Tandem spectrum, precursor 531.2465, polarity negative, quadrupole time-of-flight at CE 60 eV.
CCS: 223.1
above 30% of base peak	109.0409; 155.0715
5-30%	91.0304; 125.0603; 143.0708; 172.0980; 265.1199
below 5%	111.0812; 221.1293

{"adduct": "[2M-H]-", "neutral_mass": "266.1267", "formula": "C13H18N2O4", "rdbe": "6", "groups": "carboxylic acid; amide", "smiles": "O=C(NCC(C(=O)O)C1CCOCC1)c1ccc[nH]1"}
